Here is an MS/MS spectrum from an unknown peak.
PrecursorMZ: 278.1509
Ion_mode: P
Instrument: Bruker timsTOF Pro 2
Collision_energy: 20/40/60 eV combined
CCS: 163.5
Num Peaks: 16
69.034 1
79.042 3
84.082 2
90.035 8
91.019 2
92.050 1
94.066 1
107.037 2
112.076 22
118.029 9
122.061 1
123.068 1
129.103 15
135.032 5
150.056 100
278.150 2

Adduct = [M+H]+
Formula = C14H19N3O3
Smiles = COc1ccc(CC(=O)NCCN2CCCC2=O)nc1
